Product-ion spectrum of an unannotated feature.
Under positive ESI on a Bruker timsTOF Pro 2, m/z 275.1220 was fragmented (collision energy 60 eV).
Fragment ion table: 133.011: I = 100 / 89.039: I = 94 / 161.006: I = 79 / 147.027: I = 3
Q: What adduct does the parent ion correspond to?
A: [M+H]+
Q: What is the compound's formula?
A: C15H18N2OS
Q: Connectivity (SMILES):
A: CC1(N)CCN(C(=O)c2csc3ccccc23)CC1
Q: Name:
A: 1-(1-benzothiophene-3-carbonyl)-4-methylpiperidin-4-amine
